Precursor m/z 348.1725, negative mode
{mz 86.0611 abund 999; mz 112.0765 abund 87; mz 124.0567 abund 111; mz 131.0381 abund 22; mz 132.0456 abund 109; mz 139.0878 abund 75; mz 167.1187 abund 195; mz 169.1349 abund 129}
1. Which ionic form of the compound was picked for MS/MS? [M-H]-
2. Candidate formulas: C14H23N9S (+0.2 ppm), C15H29Cl2N5 (-0.6 ppm), C18H24FN3O3 (-1.1 ppm), C13H25ClFN7O (+1.3 ppm), C14H20FN9O (+6.6 ppm); 39 CHNOPSFCl formulas within 10 ppm
3. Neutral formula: C18H24FN3O3
4. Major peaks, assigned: 169.1349 C9H17N2O-; 167.1187 C9H15N2O-; 86.0611 C4H8NO-
5. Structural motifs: amide; benzene ring; piperidine; aryl fluoride
6. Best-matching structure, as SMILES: Cc1ccc(F)c(NC(=O)C(=O)N2CCCC(NC(=O)C(C)C)C2)c1
7. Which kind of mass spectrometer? Bruker timsTOF Pro 2
8. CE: 60 eV
9. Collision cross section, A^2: 185.3
